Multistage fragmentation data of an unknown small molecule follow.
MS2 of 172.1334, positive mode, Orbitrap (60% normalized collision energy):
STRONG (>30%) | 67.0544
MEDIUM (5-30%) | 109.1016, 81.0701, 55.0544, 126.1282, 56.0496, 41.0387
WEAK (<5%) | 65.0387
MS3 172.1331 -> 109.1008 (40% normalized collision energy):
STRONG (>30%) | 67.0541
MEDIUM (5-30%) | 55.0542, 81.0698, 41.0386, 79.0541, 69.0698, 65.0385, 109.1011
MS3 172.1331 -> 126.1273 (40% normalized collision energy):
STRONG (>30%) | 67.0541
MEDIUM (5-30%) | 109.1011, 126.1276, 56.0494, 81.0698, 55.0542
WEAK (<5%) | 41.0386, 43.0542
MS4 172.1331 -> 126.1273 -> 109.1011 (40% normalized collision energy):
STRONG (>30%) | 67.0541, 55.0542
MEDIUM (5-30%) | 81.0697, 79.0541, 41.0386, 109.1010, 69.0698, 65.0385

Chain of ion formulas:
C9H18NO2+ -(CH5NO2)-> C8H13+
C9H18NO2+ -(CH2O2)-> C8H16N+ -(H3N)-> C8H13+
In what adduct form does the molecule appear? [M+H]+
Determine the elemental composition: C9H17NO2
Structure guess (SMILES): CCC1CCC(N)(C(=O)O)CC1
